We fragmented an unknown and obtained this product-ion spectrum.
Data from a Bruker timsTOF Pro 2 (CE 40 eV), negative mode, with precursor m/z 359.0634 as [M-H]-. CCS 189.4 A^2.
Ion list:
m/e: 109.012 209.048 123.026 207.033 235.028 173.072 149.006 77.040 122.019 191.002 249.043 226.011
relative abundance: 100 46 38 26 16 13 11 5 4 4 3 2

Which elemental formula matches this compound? C18H17ClN2O2S. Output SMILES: c1cccc(SCC(=O)Nc2cc(N3CCCC3=O)ccc2Cl)c1.
